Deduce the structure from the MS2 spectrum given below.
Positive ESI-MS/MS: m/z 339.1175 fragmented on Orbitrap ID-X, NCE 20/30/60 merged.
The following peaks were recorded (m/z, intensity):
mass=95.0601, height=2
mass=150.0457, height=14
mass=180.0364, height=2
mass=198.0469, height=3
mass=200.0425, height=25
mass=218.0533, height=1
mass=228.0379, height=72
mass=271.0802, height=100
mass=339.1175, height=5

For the [M+H]+ case the neutral comes to 339.1175 - 1.0073 = 338.1102 Da.
Mass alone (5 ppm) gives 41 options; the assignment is C14H13F3N6O, error -0.2 ppm, RDBE 10.
Diagnostic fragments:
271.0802 C11H10F3N4O+, loss of C3H4N2
228.0379 C9H5F3N3O+, loss of C5H9N3
200.0425 C8H5F3N3+, loss of C6H9N3O
Assign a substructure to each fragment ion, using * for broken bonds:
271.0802 *CCNC(=O)c1cnc2c(c1)c(C(F)(F)F)nn2C
228.0379 *C(=O)c1cnc2c(c1)c(C(F)(F)F)nn2C
200.0425 *c1cnc2c(c1)c(C(F)(F)F)nn2C
Verdict: Cn1nc(C(F)(F)F)c2cc(C(=O)NCCn3cccn3)cnc21 (formula C14H13F3N6O).
